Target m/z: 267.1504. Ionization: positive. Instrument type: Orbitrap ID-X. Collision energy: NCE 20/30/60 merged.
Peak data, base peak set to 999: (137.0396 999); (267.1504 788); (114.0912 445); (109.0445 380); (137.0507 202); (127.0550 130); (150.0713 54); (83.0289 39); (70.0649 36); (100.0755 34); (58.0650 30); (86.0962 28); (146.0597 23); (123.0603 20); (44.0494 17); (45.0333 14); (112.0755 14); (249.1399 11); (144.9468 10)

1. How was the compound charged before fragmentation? [M+H]+
2. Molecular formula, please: C14H19FN2O2
3. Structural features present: amide; tertiary amine; benzene ring; morpholine; aryl fluoride
4. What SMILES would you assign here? Cc1cc(C(=O)NCC2CN(C)CCO2)ccc1F
